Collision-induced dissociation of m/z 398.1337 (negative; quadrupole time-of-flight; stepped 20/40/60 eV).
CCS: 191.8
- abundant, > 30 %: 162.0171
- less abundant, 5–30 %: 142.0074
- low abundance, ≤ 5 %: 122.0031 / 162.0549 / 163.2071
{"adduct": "[M+HCOO]-", "formula": "C17H18F3N3O2", "precursor_ion": "C18H19F3N3O4-", "fragments": "162.0171 C6H3F3NO-, 122.0031 C6HFNO-", "groups": "amide; pyridine; trifluoromethyl", "smiles": "Cc1ncccc1C(=O)NC(C)(C)COc1ccc(C(F)(F)F)cn1"}
